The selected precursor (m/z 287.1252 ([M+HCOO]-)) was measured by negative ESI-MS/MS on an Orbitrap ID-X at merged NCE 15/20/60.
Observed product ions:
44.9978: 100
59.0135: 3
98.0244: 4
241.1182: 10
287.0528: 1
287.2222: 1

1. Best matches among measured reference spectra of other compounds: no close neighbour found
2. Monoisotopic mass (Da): 242.1267
3. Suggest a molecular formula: C11H18N2O4
4. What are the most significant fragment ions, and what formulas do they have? 241.1182 C11H17N2O4-; 98.0244 C4H4NO2-; 59.0135 C2H3O2-; 44.9978 CHO2-
5. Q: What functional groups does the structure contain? amide; imide
6. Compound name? UNII-73HDP58ZFK
7. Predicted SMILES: CC(=O)N(O)CCCCCN1C(=O)CCC1=O
